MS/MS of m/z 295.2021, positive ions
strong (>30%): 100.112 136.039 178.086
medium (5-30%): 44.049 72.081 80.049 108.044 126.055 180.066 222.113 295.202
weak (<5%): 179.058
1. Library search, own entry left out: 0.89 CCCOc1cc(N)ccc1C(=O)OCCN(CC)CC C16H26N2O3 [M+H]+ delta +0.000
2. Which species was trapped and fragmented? [M+H]+
3. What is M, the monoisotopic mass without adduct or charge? 294.1943
4. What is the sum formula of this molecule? C16H26N2O3
5. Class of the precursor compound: Benzene and substituted derivatives / Benzoic acids and derivatives
6. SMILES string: CCCOc1ccc(C(=O)OCCN(CC)CC)cc1N
7. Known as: proparacaine
8. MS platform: Orbitrap ID-X
9. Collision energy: NCE 20/30/60 merged
